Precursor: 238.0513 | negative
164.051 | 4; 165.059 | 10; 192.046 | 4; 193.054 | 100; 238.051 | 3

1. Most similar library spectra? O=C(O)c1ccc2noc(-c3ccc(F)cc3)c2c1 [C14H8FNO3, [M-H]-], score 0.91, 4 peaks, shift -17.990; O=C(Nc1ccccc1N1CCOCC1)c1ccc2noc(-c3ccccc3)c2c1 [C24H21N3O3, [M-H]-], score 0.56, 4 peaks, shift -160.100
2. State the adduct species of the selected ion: [M-H]-
3. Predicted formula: C14H9NO3
4. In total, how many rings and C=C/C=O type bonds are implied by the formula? 11
5. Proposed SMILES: O=C(O)c1ccc2noc(-c3ccccc3)c2c1
6. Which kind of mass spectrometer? Bruker timsTOF Pro 2
7. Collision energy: 20/40/60 eV combined
8. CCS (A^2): 157.3
